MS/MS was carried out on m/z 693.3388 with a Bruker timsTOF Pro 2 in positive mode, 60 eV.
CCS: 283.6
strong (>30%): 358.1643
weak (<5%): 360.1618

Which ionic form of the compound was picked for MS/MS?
[2M+Na]+
Chemical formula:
C19H21N5O
